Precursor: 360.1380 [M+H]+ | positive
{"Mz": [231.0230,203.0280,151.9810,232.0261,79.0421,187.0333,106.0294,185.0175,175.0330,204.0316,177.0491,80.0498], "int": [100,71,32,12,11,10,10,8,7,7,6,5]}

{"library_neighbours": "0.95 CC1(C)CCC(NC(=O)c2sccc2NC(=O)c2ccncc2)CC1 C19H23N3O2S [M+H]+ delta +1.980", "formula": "C18H21N3O3S", "fragments": "231.0230 C11H7N2O2S+, 203.0280 C10H7N2OS+, 187.0333 C10H7N2S+, 151.9810 C6H2NO2S+, 79.0421 C5H5N+", "smiles": "CC1(C)CC(NC(=O)c2sccc2NC(=O)c2ccncc2)CCO1", "instrument": "Bruker timsTOF Pro 2", "collision_energy": "60 eV", "ccs": "199.9"}
